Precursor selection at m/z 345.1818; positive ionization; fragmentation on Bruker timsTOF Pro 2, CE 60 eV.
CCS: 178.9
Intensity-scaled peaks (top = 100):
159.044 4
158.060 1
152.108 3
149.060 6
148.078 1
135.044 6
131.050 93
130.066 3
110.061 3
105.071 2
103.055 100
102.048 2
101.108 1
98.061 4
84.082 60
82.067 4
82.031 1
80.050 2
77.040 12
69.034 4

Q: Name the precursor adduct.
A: [M+H]+
Q: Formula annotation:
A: C19H24N2O4
Q: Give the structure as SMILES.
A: O=C(CCc1ccccc1C(=O)O)NC1CCN(C(=O)C2CC2)CC1
